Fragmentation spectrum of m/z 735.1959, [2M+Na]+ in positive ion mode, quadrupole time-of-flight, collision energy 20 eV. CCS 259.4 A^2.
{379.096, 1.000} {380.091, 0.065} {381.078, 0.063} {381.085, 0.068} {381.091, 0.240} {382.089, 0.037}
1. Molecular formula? C18H17ClN4O2
2. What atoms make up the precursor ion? C36H34Cl2N8NaO4+
